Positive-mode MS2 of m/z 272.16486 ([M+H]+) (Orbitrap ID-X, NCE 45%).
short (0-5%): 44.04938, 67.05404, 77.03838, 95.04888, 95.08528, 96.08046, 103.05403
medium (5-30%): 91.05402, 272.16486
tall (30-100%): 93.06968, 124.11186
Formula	C17H21NO2
Smiles	O(C(=O)C(=C)c1ccccc1)C1CC2CCC(C1)N2C
Name	Atropamine (Apoatropin)
